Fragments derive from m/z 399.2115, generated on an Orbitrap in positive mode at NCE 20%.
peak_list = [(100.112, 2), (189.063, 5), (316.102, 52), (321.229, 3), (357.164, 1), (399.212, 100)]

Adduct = [M+H]+
Formula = C18H25F3N6O
Smiles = CCCN(CCC)C(=O)c1cc2n(n1)C(C(F)(F)F)CC(c1cnn(C)c1)N2
